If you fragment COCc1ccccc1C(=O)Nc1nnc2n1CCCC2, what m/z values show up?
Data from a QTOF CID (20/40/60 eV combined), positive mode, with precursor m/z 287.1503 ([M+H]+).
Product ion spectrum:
65.039 (rel. 3);
91.055 (rel. 70);
104.050 (rel. 2);
116.050 (rel. 3);
118.042 (rel. 3);
119.050 (rel. 38);
132.045 (rel. 19);
134.061 (rel. 4);
149.061 (rel. 77);
214.086 (rel. 9);
255.125 (rel. 100);
287.151 (rel. 20)
CCS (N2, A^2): 163.4
